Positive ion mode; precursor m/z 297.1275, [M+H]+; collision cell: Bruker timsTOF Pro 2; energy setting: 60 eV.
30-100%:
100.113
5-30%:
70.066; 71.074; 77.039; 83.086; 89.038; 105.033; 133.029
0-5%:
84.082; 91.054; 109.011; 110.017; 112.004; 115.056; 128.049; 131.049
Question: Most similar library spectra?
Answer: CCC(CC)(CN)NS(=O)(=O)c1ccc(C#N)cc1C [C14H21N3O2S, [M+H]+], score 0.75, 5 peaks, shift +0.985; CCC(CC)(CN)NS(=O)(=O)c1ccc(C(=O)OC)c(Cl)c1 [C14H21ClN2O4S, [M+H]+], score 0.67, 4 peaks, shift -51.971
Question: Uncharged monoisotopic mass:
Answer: 296.1195
Question: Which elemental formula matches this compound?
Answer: C14H20N2O3S
Question: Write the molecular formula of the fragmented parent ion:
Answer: C14H21N2O3S+
Question: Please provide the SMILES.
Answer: CCC(CC)(CN)NS(=O)(=O)c1cc2ccccc2o1
